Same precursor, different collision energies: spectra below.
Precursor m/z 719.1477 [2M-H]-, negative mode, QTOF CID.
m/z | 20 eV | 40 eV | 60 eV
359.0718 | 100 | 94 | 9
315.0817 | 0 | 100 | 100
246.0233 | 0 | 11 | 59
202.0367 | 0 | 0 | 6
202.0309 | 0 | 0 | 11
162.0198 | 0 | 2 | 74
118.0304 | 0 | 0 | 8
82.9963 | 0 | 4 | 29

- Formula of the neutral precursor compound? C17H16N2O5S
- Proposed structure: O=C(Nc1cccc(C(=O)N2CCOCC2C(=O)O)c1)c1cccs1
